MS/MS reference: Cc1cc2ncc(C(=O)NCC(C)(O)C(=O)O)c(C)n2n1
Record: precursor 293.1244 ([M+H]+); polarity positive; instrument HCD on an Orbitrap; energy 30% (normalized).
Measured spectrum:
• 74.0600 2 <C3H8NO+>
• 120.0655 7 <C4H10NO3+>
• 146.0713 2 <C8H8N3+>
• 164.0820 3
• 174.0663 100 <C9H8N3O+>
• 247.1190 26 <C12H15N4O2+>
• 293.1247 12 <C13H17N4O4+>
